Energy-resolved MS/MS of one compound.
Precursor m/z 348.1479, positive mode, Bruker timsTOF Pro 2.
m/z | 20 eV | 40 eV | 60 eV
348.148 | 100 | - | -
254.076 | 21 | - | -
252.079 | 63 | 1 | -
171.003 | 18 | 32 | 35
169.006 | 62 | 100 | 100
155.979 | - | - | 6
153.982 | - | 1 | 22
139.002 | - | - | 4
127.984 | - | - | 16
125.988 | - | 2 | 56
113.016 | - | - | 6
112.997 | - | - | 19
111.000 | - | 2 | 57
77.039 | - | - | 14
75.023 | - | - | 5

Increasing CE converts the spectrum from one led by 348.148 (C18H23ClN3O2+) to one led by 169.006 (C8H6ClO2+).
Question: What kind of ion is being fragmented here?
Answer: [M+H]+
Question: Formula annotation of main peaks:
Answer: 252.079 C13H15ClNO2+, 169.006 C8H6ClO2+, 111.000 C6H4Cl+, 77.039 C6H5+
Question: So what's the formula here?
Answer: C18H22ClN3O2
Question: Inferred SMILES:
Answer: CCc1nccn1C1CCCN(C(=O)c2cc(Cl)ccc2OC)C1
